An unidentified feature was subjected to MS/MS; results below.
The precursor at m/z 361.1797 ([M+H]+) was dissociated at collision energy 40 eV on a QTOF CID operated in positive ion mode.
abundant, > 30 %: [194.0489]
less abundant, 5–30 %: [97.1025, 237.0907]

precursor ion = C19H26ClN4O+
formula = C19H25ClN4O
rdbe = 9
smiles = O=C(CC1CCCCC1)N1CCN(c2nc(C)c(C#N)cc2Cl)CC1
